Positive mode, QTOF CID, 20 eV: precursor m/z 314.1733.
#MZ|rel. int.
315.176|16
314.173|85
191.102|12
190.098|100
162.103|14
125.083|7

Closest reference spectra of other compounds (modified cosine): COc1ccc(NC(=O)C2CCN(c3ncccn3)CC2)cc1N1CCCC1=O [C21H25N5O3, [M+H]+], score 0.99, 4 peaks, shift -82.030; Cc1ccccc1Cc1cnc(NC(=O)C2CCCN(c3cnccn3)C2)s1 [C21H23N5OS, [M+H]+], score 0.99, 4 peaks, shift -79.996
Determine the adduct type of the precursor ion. [M+H]+
Which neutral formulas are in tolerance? C15H19N7O (+2.9 ppm), C11H25ClFN5O2 (-6.6 ppm), C14H23N3O5 (+7.2 ppm), C12H23N7OS (-7.8 ppm); 30 CHNOPSFCl formulas within 10 ppm
Which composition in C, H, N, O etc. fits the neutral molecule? C15H19N7O
Precursor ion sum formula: C15H20N7O+
Fragment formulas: 190.098 C10H12N3O+, 162.103 C9H12N3+, 125.083 C5H9N4+
Candidate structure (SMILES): O=C(C1CCCN(c2ncccn2)C1)N1CCCn2ncnc21
